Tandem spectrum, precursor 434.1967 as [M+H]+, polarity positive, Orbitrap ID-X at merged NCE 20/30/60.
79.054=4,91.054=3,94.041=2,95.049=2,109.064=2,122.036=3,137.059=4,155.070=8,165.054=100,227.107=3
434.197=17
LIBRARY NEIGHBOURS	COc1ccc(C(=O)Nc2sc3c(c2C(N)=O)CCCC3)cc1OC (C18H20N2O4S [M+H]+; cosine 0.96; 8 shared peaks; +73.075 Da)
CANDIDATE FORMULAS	C26H27NO5 (+1.2 ppm), C16H36NO8PS (-1.2 ppm), C18H37ClFNO3S2 (+1.6 ppm), C17H37FNO4PS2 (+2.0 ppm), C18H31N3O7S (+2.7 ppm); 68 CHNOPSFCl formulas within 5 ppm
FORMULA	C26H27NO5
SMILES	COc1ccc(C(=O)N2CCc3cc(OC)c(OC)cc3C2c2ccccc2)cc1OC
